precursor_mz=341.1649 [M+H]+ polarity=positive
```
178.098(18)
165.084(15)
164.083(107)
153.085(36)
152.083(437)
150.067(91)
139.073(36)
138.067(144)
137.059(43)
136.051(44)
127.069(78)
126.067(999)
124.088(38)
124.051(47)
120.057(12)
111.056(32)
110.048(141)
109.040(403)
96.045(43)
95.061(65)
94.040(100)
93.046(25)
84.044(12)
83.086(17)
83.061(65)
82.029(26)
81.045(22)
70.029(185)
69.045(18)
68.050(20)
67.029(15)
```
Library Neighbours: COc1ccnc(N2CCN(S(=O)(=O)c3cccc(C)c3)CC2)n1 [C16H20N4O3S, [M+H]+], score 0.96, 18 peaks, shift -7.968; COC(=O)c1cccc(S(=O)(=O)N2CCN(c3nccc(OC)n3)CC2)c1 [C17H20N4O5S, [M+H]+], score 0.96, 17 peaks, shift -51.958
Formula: C15H24N4O3S
Precursor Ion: C15H25N4O3S+
Fragments: 164.083 C8H10N3O+, 152.083 C7H10N3O+, 150.067 C7H8N3O+, 138.067 C6H8N3O+, 126.067 C5H8N3O+, 110.048 C5H6N2O+, 109.040 C5H5N2O+, 94.040 C4H4N3+
Smiles: COc1ccnc(N2CCN(S(=O)(=O)CC3CCCC3)CC2)n1
Instrument: Bruker timsTOF Pro 2
Collision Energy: 60 eV
Ccs: 176.3
